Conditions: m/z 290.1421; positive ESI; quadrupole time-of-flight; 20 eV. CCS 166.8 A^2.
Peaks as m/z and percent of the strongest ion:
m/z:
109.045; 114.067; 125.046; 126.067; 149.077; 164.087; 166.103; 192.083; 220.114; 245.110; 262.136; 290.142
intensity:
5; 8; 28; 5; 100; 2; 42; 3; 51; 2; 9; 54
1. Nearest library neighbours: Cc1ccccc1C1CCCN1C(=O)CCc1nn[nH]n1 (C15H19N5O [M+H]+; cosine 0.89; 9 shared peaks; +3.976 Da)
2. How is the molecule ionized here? [M+H]+
3. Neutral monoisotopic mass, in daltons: 289.1339
4. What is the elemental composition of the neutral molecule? C14H16FN5O
5. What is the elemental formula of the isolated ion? C14H17FN5O+
6. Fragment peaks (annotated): 220.114 C13H15FNO+, 192.083 C11H11FNO+, 166.103 C10H13FN+, 149.077 C10H10F+, 125.046 C4H5N4O+, 109.045 C7H6F+
7. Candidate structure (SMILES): O=C(CCc1nn[nH]n1)N1CCCC1c1cccc(F)c1
8. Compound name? 1-[2-(3-fluorophenyl)pyrrolidin-1-yl]-3-(2H-1,2,3,4-tetrazol-5-yl)propan-1-one
